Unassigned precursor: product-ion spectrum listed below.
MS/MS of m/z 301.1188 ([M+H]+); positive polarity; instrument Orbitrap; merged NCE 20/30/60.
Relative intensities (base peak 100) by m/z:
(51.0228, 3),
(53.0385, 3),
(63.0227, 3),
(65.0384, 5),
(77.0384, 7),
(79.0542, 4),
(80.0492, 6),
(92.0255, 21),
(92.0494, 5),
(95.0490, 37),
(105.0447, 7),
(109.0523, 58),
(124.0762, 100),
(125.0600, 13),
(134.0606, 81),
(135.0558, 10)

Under [M+H]+, neutral M equals 301.1188 - 1.0073 = 300.1115 Da.
My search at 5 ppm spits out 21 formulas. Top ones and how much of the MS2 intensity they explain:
C9H16N8O2S -0.6 ppm, 100%
C16H16N2O4 +1.7 ppm, 100%
C13H17FN2O5 -2.1 ppm, 100%
Tied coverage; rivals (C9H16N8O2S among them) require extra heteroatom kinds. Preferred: C16H16N2O4, +1.7 ppm, RDBE 10.
Fragment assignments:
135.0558 C7H7N2O+, loss of C9H10O3
134.0606 C8H8NO+, loss of C8H9NO3
124.0762 C7H10NO+, loss of C9H7NO3
109.0523 C6H7NO+, loss of C10H10NO3
95.0490 C6H7O+, loss of C10H10N2O3
92.0494 C6H6N+, loss of C10H11NO4
92.0255 C6H4O+, loss of C10H13N2O3
80.0492 C5H6N+, loss of C11H11NO4
77.0384 C6H5+, loss of C10H12N2O4; phenyl
All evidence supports C16H16N2O4 with the connectivity COc1ccc(C=NOC(=O)Nc2ccccc2OC)cc1.
